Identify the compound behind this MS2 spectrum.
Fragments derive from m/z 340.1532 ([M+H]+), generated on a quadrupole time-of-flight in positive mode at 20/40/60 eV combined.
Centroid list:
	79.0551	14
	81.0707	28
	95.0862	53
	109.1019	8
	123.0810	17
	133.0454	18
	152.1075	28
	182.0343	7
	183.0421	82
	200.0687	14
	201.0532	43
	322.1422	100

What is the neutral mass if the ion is [M+H]+? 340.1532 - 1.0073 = 339.1459 Da.
Accurate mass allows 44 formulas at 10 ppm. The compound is C18H20F3NO2 (+3.9 ppm, 8 rings plus double bonds).
So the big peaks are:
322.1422 C18H19F3NO+, loss of water (H2O)
200.0687 C10H9F3N+, loss of C8H12O2
183.0421 C10H6F3+, loss of C8H15NO2
182.0343 C10H5F3+, loss of C8H16NO2
152.1075 C9H14NO+, loss of C9H7F3O
123.0810 C8H11O+, loss of C10H10F3NO
109.1019 C8H13+, loss of C10H8F3NO2
95.0862 C7H11+, loss of C11H10F3NO2
81.0707 C6H9+, loss of C12H12F3NO2
Solution: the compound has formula C18H20F3NO2 and SMILES O=C(CC1CCCCC1O)NCC#Cc1ccc(C(F)(F)F)cc1.
